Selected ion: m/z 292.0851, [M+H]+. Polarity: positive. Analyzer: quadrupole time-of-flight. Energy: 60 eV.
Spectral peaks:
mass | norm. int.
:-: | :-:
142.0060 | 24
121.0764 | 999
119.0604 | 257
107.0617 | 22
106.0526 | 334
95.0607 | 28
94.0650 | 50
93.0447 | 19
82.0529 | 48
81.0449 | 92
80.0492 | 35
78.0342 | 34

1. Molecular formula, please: C14H14ClN3O2
2. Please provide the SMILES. O=C(Nc1ccc(O)c(Cl)c1)C1CCn2ccnc2C1
